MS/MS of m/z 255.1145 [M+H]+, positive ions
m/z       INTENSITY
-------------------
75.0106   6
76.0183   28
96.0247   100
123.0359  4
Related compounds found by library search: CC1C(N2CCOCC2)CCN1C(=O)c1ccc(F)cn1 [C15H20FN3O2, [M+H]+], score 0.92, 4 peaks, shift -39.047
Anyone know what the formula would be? C12H15FN2O3
Top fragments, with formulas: 123.0359 C6H4FN2+; 96.0247 C5H3FN+; 76.0183 C5H2N+; 75.0106 C5HN+
What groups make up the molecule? amide; methoxy; pyridine; morpholine; aryl fluoride
Translate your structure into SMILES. COCC1CN(C(=O)c2ccc(F)cn2)CCO1
Instrument: Bruker timsTOF Pro 2
CE: 60 eV
CCS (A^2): 150.1
